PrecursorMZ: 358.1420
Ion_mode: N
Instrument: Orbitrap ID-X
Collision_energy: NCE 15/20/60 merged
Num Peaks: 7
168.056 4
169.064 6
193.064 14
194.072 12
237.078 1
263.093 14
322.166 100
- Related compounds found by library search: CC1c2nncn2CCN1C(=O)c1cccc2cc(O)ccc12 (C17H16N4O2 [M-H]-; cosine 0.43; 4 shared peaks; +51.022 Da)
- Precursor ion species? [M+Cl]-
- From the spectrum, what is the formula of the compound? C18H21N5O
- Fragmentation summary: 322.166 C18H20N5O-, 263.093 C15H11N4O-, 194.072 C12H8N3-, 193.064 C12H7N3-, 169.064 C10H7N3-, 168.056 C10H6N3-
- What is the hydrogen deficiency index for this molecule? 11
- What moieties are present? amide; tertiary amine; benzene ring; pyridine; imidazole
- Enter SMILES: CC(CN(C)C)NC(=O)c1cccc2[nH]c(-c3ccncc3)nc12
